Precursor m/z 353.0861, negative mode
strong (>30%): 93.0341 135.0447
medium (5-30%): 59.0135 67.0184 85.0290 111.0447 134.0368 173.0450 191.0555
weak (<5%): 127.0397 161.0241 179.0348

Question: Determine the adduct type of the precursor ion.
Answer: [M-H]-
Question: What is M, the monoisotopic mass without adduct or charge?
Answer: 354.0951
Question: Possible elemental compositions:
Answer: C21H14N4S (-1.5 ppm), C20H18O4S (+2.2 ppm), C12H19F5O4S (+2.7 ppm), C15H25Cl2O3P (+4.3 ppm), C16H18O9 (-4.8 ppm); 61 CHNOPSFCl formulas within 5 ppm
Question: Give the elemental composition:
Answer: C16H18O9
Question: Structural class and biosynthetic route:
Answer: Shikimates and Phenylpropanoids; Phenylpropanoids (C6-C3)
Question: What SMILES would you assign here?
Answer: O=C(C=Cc1ccc(O)c(O)c1)OC1C(O)CC(O)(C(=O)O)CC1O
Question: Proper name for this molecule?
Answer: Cryptochlorogenic acid
Question: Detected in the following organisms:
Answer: Prunus domestica, Morus alba and 24 more
Question: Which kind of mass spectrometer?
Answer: Orbitrap ID-X
Question: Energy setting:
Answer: NCE 60
